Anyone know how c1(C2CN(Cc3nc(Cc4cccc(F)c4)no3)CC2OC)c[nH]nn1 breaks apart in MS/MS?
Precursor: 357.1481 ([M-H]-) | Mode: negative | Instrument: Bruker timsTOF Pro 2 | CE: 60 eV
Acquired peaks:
95.0307:100 118.0420:65 149.0531:43 145.0535:43 117.0446:40 120.0571:37 92.0499:36 120.0246:28 107.0480:28 92.0527:15 120.0595:15 90.0351:14 119.0636:13 189.0450:10 75.0226:9 94.0439:8
